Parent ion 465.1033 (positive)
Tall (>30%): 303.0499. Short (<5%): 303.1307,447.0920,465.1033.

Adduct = [M+H]+
Candidate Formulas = C16H17FN10O2S2 (-0.3 ppm), C15H25Cl2F2N4O4P (+0.4 ppm), C16H22F5N2O4PS (+0.5 ppm), C21H20O12 (+1.2 ppm), C22H21FO8S (+4.1 ppm); 205 CHNOPSFCl formulas within 5 ppm
Formula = C21H20O12
Fragments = 303.0499 C15H11O7+
Np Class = Shikimates and Phenylpropanoids > Flavonoids > Flavones
Groups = phenol, alcohol, glycoside, benzene ring
Smiles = c1cc(-c2cc(=O)c3c(O)c(O)c(OC4OC(CO)C(O)C(O)C4O)cc3o2)cc(O)c1O
Name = 6-Hydroxyluteolin 7-glucoside
Reported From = Globularia alypum, Salvia rosmarinus, among others
Instrument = Orbitrap ID-X
Collision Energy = NCE 20
